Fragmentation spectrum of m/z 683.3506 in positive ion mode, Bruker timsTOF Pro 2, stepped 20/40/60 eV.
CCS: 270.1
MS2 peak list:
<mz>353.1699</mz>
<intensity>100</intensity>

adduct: [2M+Na]+
formula: C16H22N6O2
groups: amide; pyrrolidine
smiles: CCc1nnc(C23CCCC2CN(C(=O)c2cnnn2CC)C3)o1
